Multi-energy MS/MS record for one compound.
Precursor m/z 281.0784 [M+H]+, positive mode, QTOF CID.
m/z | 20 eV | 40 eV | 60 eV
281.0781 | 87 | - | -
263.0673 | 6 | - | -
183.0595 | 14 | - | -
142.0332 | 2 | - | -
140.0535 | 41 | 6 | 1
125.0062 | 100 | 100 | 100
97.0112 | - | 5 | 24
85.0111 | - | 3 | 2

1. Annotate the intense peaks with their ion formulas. 183.0595 C8H11N2OS+, 140.0535 C7H10NS+, 125.0062 C6H5OS+, 97.0112 C5H5S+
2. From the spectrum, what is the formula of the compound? C13H16N2OS2
3. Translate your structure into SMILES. n1c(CCNC(=O)c2ccc(C)s2)csc1CC
